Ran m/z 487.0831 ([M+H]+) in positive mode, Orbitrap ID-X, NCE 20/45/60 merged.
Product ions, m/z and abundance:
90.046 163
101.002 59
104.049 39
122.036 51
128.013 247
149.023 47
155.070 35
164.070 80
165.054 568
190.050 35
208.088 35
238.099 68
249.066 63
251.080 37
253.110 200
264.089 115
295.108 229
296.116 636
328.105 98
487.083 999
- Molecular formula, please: C22H19ClN4O5S
- Assigned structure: COc1ccc(-c2nnc(-c3ccc(C)c(S(=O)(=O)Nc4ccc(Cl)cn4)c3)o2)cc1OC
- Assigned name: N-(5-CHLOROPYRIDIN-2-YL)-5-[5-(3,4-DIMETHOXYPHENYL)-1,3,4-OXADIAZOL-2-YL]-2-METHYLBENZENE-1-SULFONAMIDE
